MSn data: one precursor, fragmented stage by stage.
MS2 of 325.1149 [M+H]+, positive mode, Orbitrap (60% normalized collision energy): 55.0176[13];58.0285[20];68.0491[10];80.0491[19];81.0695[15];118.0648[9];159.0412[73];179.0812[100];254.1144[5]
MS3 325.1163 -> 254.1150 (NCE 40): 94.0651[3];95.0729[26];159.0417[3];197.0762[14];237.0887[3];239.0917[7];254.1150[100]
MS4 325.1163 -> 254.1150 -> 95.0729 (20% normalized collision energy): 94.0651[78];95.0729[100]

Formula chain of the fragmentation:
C16H16F3N2O2+ -(C2HNO2)-> C14H15F3N+ -(C8H6F3)-> C6H9N+
Formula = C16H15F3N2O2
Smiles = c1cc(C2NC(=O)N(C)C3=C2C(=O)CCC3)cc(C(F)(F)F)c1
